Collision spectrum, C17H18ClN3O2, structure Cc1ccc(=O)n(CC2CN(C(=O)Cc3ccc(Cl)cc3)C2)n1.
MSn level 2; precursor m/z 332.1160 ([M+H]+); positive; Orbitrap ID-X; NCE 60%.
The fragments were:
**INTENSE** 69.033 [C4H5O+],70.065 [C4H8N+],111.055 [C5H7N2O+],123.055 [C6H7N2O+],125.015 [C7H6Cl+],163.086 [C9H11N2O+]
**MODERATE** 68.049 [C4H6N+],95.060 [C5H7N2+],135.091 [C8H11N2+],141.066,151.086 [C8H11N2O+],181.097
